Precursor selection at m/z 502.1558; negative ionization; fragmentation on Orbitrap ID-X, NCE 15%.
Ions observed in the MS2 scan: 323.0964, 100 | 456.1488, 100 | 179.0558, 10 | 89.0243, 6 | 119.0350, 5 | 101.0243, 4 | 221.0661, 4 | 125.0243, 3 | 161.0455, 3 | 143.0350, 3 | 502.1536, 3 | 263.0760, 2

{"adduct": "[M+HCOO]-", "formula": "C20H27NO11", "groups": "alcohol; nitrile; glycoside; benzene ring", "smiles": "C(O)C1OC(OCC2OC(OC(C#N)c3ccccc3)C(O)C(O)C2O)C(O)C(O)C1O", "reported_from": "Prunus armeniaca, Prunus persica and others"}
